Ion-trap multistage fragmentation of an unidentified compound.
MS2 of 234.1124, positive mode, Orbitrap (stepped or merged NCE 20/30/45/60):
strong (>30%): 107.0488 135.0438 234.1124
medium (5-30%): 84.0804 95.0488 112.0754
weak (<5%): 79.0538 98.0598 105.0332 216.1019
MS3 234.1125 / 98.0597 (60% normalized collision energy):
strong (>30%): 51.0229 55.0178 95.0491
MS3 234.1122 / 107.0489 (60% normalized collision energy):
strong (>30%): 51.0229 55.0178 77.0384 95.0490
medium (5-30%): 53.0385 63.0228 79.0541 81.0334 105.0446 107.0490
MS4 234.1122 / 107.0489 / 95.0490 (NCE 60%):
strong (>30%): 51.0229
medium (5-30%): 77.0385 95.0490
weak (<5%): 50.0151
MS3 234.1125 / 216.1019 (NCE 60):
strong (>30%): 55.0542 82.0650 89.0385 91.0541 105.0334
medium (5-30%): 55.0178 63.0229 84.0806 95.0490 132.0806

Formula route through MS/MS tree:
C13H16NO3+, minus C8H8O2 gives C5H8NO+
C13H16NO3+, minus C6H9NO2 gives C7H7O+, minus C gives C6H7O+
C13H16NO3+, minus H2O gives C13H14NO2+
Q: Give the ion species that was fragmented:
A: [M+H]+
Q: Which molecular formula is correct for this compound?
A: C13H15NO3
Q: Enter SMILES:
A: O=C(O)c1ccc(CN2CCCCC2=O)cc1
Q: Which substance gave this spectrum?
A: 4-[(2-oxopiperidin-1-yl)methyl]benzoic acid
